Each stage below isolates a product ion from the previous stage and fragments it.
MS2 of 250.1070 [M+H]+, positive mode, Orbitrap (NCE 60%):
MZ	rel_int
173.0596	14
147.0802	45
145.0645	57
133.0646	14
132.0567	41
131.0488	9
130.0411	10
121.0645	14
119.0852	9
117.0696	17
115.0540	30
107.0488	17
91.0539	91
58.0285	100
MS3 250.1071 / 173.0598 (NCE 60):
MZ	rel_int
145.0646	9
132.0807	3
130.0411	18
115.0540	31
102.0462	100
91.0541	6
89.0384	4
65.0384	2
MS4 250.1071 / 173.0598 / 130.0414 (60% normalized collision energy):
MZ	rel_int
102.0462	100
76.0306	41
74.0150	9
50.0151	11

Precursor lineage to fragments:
C13H16NO4+, minus C2H7NO2 gives C11H9O2+, minus C2H3O gives C9H6O+
State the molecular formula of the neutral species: C13H15NO4. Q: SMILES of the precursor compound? COc1ccc(C2C(C(=O)O)CC(=O)N2C)cc1.
